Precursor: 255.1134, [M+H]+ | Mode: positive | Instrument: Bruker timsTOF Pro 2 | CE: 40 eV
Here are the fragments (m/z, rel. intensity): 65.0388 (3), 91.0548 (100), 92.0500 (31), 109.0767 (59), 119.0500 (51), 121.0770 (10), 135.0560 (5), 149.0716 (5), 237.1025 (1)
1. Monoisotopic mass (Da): 254.1055
2. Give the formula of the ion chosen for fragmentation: C15H15N2O2+
3. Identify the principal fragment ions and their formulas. 121.0770 C7H9N2+; 119.0500 C8H7O+; 109.0767 C6H9N2+; 92.0500 C6H6N+; 91.0548 C7H7+
4. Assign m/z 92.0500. C6H6N+
5. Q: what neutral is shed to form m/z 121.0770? C8H6O2
6. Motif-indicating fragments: 91.0548 = benzyl/tropylium
7. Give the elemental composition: C15H14N2O2
8. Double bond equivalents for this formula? 10
9. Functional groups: amide, benzene ring, pyridine
10. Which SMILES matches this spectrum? Cc1cccc(NC(=O)C2COc3ccccc32)n1
11. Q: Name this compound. N-(6-methylpyridin-2-yl)-2,3-dihydro-1-benzofuran-3-carboxamide
